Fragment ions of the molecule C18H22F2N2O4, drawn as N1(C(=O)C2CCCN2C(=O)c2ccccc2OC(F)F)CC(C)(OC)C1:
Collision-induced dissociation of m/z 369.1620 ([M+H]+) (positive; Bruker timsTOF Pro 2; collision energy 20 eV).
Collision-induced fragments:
- STRONG: 240.084 [C12H12F2NO2+], 268.079 [C13H12F2NO3+]
- MEDIUM: 171.026 [C8H5F2O2+]
- WEAK: 349.157 [C18H22FN2O4+]
CCS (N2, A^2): 182.3
